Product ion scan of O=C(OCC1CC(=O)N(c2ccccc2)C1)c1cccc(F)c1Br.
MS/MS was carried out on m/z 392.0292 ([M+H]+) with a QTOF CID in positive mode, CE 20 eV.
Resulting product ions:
faint [below 5%]: m/z 146.0967
moderate [5-30%]: m/z 106.0657; 174.0915
intense [above 30% of base peak]: m/z 200.9350; 392.0303
